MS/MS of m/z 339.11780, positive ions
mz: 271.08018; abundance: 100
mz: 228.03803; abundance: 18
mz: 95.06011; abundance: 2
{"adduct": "[M+H]+", "candidate_formulas": "C10H19ClN6O5 (-0.1 ppm), C17H23O3PS (-0.1 ppm), C14H13F3N6O (+0.7 ppm), C10H20FN6O2PS (+4.5 ppm); 39 CHNOPSFCl formulas within 5 ppm", "formula": "C14H13F3N6O", "fragments": "271.08018 C11H10F3N4O+; 228.03803 C9H5F3N3O+", "smiles": "Cn1nc(C(F)(F)F)c2cc(C(=O)NCCn3cccn3)cnc21", "instrument": "Orbitrap ID-X", "collision_energy": "NCE 30"}
